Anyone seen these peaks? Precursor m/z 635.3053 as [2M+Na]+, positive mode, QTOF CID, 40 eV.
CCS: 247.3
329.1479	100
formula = C16H22N2O4
precursor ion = C32H44N4NaO8+
